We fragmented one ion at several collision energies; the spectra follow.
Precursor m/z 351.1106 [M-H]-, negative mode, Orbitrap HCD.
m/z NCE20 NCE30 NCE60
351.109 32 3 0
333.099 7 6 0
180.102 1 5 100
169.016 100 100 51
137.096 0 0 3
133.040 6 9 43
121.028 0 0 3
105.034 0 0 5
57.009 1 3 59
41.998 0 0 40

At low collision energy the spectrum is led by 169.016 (C7H6ClN2O-); at high energy, 180.102 (C10H14NO2-) takes over.
FRAGMENTS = 180.102 C10H14NO2-; 169.016 C7H6ClN2O-; 133.040 C7H5N2O-; 57.009 CHN2O-; 41.998 CNO-
FORMULA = C17H21ClN2O4
SMILES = CC1(C(=O)O)CCC(C(=O)NNC(=O)c2ccccc2Cl)C1(C)C
NAME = 3-{[2-(2-chlorobenzoyl)hydrazino]carbonyl}-1,2,2-trimethylcyclopentanecarboxylic acid
